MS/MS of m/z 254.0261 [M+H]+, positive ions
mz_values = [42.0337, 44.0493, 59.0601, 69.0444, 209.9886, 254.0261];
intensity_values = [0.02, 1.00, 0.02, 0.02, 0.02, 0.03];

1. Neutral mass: 253.0189
2. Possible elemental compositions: C9H8ClN5S (-0.3 ppm), C14H7NO2S (-3.7 ppm), C8H6F3NO5 (-3.9 ppm), C6H6ClF2N5O2 (+4.0 ppm); 12 CHNOPSFCl formulas within 5 ppm
3. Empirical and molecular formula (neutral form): C9H8ClN5S
4. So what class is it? Organoheterocyclic compounds > Benzothiadiazoles
5. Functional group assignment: aniline nitrogen, guanidine, benzene ring, aryl chloride
6. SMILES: Clc1ccc2nsnc2c1NC1=NCCN1
7. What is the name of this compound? tizanidine
8. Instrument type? Orbitrap ID-X
9. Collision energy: NCE 60
